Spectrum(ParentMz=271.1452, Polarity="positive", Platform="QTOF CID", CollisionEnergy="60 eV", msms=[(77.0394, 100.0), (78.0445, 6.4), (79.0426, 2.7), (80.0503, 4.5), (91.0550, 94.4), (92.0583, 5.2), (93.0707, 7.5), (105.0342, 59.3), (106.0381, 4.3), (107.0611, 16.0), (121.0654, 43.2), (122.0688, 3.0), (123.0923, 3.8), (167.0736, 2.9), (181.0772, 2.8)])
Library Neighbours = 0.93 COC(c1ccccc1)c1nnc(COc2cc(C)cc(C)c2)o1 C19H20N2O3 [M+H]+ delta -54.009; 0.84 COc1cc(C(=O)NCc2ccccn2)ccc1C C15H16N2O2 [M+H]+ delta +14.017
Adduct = [M+H]+
Candidate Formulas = C13H19FN2O3 (-0.2 ppm), C14H23O3P (-2.1 ppm), C16H18N2O2 (+4.1 ppm), C10H20F2N2O4 (-4.4 ppm); 20 CHNOPSFCl formulas within 10 ppm
Formula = C16H18N2O2
Precursor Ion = C16H19N2O2+
Diagnostic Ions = 91.0550 = benzyl/tropylium; 77.0394 = phenyl
Smiles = CCN(C(=O)C(OC)c1ccccc1)c1cccnc1
Name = N-ethyl-2-methoxy-2-phenyl-N-(pyridin-3-yl)acetamide
